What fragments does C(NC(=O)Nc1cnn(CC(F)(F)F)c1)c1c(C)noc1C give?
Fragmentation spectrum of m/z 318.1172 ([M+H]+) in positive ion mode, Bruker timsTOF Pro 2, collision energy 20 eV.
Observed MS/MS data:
86.0602 2
98.0603 65 C5H8NO+
110.0603 27 C6H8NO+
127.0864 3 C6H11N2O+
153.0659 6 C7H9N2O2+
192.0386 31 C6H5F3N3O+
209.0649 11 C6H8F3N4O+
221.0649 22 C7H8F3N4O+
283.1188 5
318.1178 100 C12H15F3N5O2+
CCS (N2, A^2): 170.7
